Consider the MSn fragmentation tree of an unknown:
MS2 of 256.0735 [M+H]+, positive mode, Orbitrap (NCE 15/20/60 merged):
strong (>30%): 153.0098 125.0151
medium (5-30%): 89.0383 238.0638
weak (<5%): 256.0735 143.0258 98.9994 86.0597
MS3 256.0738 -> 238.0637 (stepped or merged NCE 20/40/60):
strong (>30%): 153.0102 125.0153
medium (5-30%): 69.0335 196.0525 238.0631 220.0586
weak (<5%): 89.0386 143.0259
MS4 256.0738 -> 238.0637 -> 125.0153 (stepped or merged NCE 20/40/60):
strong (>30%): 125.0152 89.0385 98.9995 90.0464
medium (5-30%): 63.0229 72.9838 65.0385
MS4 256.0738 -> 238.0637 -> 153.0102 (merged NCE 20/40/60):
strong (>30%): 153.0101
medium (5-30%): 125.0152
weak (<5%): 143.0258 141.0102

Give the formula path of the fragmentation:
C12H15ClNO3+ -(H2O)-> C12H13ClNO2+ -(C5H7NO2)-> C7H6Cl+
C12H15ClNO3+ -(H2O)-> C12H13ClNO2+ -(C4H7NO)-> C8H6ClO+
formula: C12H14ClNO3
smiles: Cc1cc(Cl)ccc1C(=O)NC(C)CC(=O)O
